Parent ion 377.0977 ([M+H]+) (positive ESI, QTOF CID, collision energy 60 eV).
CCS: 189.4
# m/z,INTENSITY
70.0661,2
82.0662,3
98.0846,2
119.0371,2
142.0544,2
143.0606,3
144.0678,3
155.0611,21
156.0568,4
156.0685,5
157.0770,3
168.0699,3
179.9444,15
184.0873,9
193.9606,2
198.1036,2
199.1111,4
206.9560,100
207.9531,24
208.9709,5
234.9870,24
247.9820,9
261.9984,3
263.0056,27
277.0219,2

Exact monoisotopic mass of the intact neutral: 376.0899
Ion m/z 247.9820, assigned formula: C10H7BrN3+
Going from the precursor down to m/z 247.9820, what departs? C7H15NO
Determine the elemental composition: C17H21BrN4O
Please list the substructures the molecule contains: amide; tertiary amine; aniline nitrogen; nitrile; benzene ring; piperazine; pyrrolidine
SMILES: N#Cc1ccc(N2CCN(CC(=O)N3CCCC3)CC2)c(Br)c1
Identity: 3-bromo-4-{4-[2-oxo-2-(pyrrolidin-1-yl)ethyl]piperazin-1-yl}benzonitrile
